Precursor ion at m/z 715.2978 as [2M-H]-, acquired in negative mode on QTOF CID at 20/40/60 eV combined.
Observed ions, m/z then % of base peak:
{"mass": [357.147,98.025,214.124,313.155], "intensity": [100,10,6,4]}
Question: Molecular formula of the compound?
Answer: C19H22N2O5
Question: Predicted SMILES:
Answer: O=C(NC1(C(=O)O)CCCCC1)c1ccc(CN2C(=O)CCC2=O)cc1
Question: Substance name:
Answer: 1-{4-[(2,5-dioxopyrrolidin-1-yl)methyl]benzamido}cyclohexane-1-carboxylic acid
